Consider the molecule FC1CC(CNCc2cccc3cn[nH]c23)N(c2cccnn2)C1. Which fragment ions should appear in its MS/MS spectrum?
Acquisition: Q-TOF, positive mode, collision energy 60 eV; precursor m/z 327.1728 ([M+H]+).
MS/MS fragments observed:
{77.039,20% 80.050,4% 102.047,2% 103.055,7% 104.050,13% 105.047,3% 120.056,4% 131.061,100% 133.073,4% 160.087,82% 180.093,56%}
Collision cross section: 176.4
